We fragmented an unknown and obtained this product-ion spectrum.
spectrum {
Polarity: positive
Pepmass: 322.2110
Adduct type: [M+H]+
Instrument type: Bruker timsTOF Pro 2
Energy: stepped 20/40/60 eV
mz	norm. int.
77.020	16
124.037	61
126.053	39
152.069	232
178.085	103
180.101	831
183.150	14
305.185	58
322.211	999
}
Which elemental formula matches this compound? C15H26F3N3O
What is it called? 2-{[1-(3,3,3-trifluoropropyl)piperidin-4-yl]amino}cyclohexane-1-carboxamide
Please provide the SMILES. NC(=O)C1CCCCC1NC1CCN(CCC(F)(F)F)CC1
